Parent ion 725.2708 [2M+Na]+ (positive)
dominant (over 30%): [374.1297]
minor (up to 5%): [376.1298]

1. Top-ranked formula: C14H20F3N3O4
2. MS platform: Bruker timsTOF Pro 2
3. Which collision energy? 60 eV
4. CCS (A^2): 242.5
